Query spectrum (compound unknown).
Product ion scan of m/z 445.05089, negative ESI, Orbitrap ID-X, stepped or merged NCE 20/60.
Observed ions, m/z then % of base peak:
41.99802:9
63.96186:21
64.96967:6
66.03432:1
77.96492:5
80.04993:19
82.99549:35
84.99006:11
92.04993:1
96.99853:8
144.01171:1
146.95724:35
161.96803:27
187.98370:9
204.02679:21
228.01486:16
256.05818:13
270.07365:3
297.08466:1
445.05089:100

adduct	[M-H]-
formula	C18H17F3N2O4S2
smiles	O=S(=O)(NC1CC2CC1CN2C(=O)c1ccc(OC(F)(F)F)cc1)c1cccs1
